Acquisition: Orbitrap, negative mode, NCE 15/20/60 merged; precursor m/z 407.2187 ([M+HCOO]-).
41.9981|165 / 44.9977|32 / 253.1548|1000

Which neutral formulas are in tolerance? C20H30N2O4 (-0.2 ppm), C18H32F2N2OS (+0.4 ppm), C20H36ClFS (-1.5 ppm), C17H31FN2O5 (-3.3 ppm), C23H29F3 (-4.5 ppm); 17 CHNOPSFCl formulas within 5 ppm. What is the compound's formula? C20H30N2O4. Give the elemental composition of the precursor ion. C21H31N2O6-. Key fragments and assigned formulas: 253.1548 C13H21N2O3-; 44.9977 CHO2-; 41.9981 CNO-. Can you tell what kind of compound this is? Benzenoids > Benzene and substituted derivatives. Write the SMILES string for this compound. CCCCC(C=O)NC(=O)C(CC(C)C)NC(=O)OCc1ccccc1. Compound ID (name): calpeptin.
